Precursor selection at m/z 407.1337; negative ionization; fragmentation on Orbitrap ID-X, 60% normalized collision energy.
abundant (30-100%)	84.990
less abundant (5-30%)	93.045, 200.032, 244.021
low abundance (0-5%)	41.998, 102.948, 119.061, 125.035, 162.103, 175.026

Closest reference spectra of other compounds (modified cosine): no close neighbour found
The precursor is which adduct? [M-H]-
Elemental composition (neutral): C19H19F3N4O3
Peak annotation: 125.035 C5H5N2O2-, 41.998 CNO-
Identify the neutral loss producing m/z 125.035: C14H13F3N2O
Write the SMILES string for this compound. O=C(NCC(=O)N1CCN(c2ccccn2)CC1)c1ccc(OC(F)(F)F)cc1
Which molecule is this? N-{2-OXO-2-[4-(PYRIDIN-2-YL)PIPERAZIN-1-YL]ETHYL}-4-(TRIFLUOROMETHOXY)BENZAMIDE
